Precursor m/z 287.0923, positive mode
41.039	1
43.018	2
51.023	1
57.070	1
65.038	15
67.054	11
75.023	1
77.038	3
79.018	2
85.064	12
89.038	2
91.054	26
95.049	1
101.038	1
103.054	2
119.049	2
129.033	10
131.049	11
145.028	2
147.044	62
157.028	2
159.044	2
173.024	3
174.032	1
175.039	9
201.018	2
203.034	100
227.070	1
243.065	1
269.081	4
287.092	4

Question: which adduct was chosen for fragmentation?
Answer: [M+H-H2O]+
Question: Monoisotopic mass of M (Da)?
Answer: 304.0947
Question: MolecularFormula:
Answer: C16H16O6
Question: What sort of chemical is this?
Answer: Furanocoumarins
Question: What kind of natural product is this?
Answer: Shikimates and Phenylpropanoids / Coumarins
Question: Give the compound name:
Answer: Heraclenol
Question: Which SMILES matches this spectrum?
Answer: c12occc1cc1ccc(=O)oc1c2OCC(O)C(C)(C)O
Question: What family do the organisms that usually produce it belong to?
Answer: Rutaceae
Question: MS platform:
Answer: Orbitrap ID-X, MSn scans merged into one pseudo-MS2
Question: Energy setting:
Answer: NCE 15/20/40/60 merged
